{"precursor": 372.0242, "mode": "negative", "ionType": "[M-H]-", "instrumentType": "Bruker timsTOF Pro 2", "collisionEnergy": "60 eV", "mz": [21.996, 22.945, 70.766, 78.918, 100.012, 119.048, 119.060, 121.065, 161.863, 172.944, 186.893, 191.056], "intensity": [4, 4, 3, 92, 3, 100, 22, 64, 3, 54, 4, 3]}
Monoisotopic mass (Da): 373.0325
Major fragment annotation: 78.918 Br-
Q: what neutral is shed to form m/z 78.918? C15H16FNO4
Signature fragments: 78.918 = bromide
Determine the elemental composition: C15H17BrFNO4
How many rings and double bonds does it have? 7
Annotated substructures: carboxylic acid, amide, benzene ring, aryl fluoride, aryl bromide
Annotation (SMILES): O=C(O)CCN(C(=O)c1ccc(Br)c(F)c1)C1CCOCC1
Best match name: 3-[1-(4-bromo-3-fluorophenyl)-N-(oxan-4-yl)formamido]propanoic acid
